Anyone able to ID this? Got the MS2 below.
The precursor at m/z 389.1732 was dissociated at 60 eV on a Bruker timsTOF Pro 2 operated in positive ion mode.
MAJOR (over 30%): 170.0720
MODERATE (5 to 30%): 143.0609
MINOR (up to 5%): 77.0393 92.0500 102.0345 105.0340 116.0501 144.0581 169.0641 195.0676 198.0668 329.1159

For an [M+H]+ ion, the uncharged species has mass 389.1732 - 1.0073 = 388.1659 Da.
Only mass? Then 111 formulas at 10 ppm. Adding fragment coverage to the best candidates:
C16H23F3N6S +0.6 ppm, 99%
C19H25N4O3P -1.3 ppm, 100%
C20H25ClN4O2 -1.8 ppm, 100%
C21H20N6O2 +3.0 ppm, 100%
Tie-break: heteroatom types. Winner C21H20N6O2 (+3.0 ppm, RDBE 15); runner-up C19H25N4O3P needs more element kinds.
Fragment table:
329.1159 C18H13N6O+, loss of C3H8O
198.0668 C11H8N3O+, loss of C10H13N3O
170.0720 C10H8N3+, loss of C11H13N3O2
144.0581 C8H6N3+, loss of C13H15N3O2
143.0609 C9H7N2+, loss of C12H14N4O2
92.0500 C6H6N+, loss of C15H15N5O2
Candidate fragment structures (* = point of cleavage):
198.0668 *C(=O)c1cccc(Nc2ncccn2)c1
170.0720 *c1cccc(Nc2ncccn2)c1
92.0500 *Nc1cccc(*)c1
Correct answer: c1ccc(C(=O)Nc2cc(-c3ccco3)nn2C(C)C)cc1Nc1ncccn1 with formula C21H20N6O2
